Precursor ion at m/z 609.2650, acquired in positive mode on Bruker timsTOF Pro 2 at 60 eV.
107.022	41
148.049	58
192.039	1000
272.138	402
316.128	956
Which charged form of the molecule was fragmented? [2M+Na]+. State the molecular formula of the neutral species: C14H19N3O4. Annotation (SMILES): Cc1nn(CC(=O)N2CC3(CCCO3)C2C2CC2)c(=O)o1.
